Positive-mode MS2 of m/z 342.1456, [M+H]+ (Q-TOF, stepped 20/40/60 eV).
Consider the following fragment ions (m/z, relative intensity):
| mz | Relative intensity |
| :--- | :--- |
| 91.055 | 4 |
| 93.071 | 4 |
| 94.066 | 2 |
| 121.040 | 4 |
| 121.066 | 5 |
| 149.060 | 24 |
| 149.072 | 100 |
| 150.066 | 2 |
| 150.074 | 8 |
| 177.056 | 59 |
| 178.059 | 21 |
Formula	C18H19N3O4
Smiles	O=C(NC(C(=O)O)c1ccc2c(c1)CCO2)c1cnn2c1CCCC2
Name	2-(2,3-dihydro-1-benzofuran-5-yl)-2-({4H,5H,6H,7H-pyrazolo[1,5-a]pyridin-3-yl}formamido)acetic acid
